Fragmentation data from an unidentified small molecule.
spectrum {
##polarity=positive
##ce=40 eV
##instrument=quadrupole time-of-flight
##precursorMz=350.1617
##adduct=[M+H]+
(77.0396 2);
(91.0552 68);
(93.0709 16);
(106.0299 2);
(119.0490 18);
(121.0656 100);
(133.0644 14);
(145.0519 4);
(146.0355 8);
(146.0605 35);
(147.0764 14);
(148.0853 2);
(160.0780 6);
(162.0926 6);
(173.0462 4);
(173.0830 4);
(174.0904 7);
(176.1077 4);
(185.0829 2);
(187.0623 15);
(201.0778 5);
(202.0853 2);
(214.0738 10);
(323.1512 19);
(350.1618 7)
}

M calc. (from [M+H]+): 350.1617 - 1.0073 = 349.1544 Da
With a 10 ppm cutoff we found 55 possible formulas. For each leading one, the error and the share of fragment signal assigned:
C19H19N5O2 +1.6 ppm, 100%
C16H20FN5O3 -1.7 ppm, 100%
C17H24N3O3P -3.2 ppm, 100%
C16H23N5O2S -8.1 ppm, 100%
Result: C19H19N5O2 (+1.6 ppm, RDBE 13). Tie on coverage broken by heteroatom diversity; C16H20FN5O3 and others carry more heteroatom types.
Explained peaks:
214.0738 C10H8N5O+, loss of C9H12O
187.0623 C9H7N4O+, loss of C10H13NO
174.0904 C11H12NO+, loss of C8H8N4O
146.0605 C9H8NO+, loss of C10H12N4O
133.0644 C9H9O+, loss of C10H11N5O
121.0656 C8H9O+, loss of C11H11N5O
119.0490 C8H7O+, loss of C11H13N5O
93.0709 C7H9+, loss of C12H11N5O2
91.0552 C7H7+, loss of C12H13N5O2; benzyl/tropylium
Substructure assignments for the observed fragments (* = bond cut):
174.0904 *N(Cc1ccccc1OC)C1CC1
121.0656 *Cc1ccccc1OC
119.0490 *Cc1ccccc1OC
93.0709 *Cc1ccccc1*
Conclusion: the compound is COc1ccccc1CN(C(=O)c1ccnc(-n2cncn2)c1)C1CC1, formula C19H19N5O2.
